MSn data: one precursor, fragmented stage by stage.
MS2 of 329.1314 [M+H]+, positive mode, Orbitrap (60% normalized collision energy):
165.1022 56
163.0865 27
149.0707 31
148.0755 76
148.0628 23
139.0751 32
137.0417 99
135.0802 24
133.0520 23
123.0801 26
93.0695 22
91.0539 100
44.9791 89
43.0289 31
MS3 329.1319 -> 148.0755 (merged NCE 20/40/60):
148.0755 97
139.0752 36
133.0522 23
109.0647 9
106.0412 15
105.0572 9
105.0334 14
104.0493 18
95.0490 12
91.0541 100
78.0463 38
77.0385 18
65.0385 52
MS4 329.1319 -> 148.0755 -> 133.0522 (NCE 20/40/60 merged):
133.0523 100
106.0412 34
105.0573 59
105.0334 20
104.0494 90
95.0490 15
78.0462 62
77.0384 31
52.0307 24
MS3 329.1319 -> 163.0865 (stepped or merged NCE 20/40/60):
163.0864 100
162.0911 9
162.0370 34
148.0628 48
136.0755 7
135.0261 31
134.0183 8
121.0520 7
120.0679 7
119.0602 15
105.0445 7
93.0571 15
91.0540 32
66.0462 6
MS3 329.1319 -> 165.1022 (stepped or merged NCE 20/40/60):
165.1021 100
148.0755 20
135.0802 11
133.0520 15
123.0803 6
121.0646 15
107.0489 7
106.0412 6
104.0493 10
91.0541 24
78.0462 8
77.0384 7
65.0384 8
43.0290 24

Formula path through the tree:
C18H21N2O2S+ -(C9H11NOS)-> C9H10NO+ -(CH3)-> C8H7NO+
C18H21N2O2S+ -(C9H10OS)-> C9H11N2O+
C18H21N2O2S+ -(C9H8OS)-> C9H13N2O+
Which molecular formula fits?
C18H20N2O2S
Structure, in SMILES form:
COc1cc(C=NNC(=O)CSc2ccccc2C)ccc1C
